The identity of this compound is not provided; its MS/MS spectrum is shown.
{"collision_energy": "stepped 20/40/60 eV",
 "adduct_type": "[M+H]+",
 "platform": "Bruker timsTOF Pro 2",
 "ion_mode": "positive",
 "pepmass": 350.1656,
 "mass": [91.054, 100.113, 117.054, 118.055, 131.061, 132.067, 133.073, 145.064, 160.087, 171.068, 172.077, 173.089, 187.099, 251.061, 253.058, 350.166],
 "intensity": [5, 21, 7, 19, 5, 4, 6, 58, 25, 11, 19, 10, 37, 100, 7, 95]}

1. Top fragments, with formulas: 251.061 C10H11N4O2S+, 187.099 C10H11N4+, 171.068 C9H7N4+, 160.087 C9H10N3+, 118.055 C4H10N2S+, 100.113 C6H14N+, 91.054 C7H7+
2. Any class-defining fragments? 91.054 = benzyl/tropylium
3. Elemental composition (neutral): C16H23N5O2S
4. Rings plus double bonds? 8
5. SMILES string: CC(NS(=O)(=O)N1CCCCCC1)c1ccc(-n2cncn2)cc1
